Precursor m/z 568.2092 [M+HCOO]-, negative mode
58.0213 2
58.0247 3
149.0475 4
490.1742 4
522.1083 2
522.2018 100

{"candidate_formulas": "C31H29N3O5 (+0.5 ppm), C30H32F2NO3P (+4.2 ppm), C21H30ClF4N7O2 (+4.7 ppm); 163 CHNOPSFCl formulas within 5 ppm", "formula": "C31H29N3O5", "fragments": "522.2018 C31H28N3O5-", "rdbe": "19", "smiles": "C1(c2ccc(OC)c(COc3ccc(NC(C)=O)cc3)c2)Nc2cccc(O)c2C(=O)N1Cc1ccccc1", "instrument": "Orbitrap ID-X", "collision_energy": "NCE 15%"}
